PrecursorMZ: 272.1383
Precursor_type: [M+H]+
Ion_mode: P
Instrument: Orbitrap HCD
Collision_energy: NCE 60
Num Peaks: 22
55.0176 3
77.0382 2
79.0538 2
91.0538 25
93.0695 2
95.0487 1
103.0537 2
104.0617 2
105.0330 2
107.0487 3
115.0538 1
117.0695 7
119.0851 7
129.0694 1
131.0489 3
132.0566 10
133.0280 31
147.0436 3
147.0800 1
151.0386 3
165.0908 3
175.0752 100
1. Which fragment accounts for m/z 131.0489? C9H7O+
2. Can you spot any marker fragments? 77.0382 = phenyl
3. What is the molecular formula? C15H17N3O2
4. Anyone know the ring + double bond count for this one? 9
5. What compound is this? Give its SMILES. CC1(C)COc2ccc(C(=O)NCc3ccn[nH]3)cc21
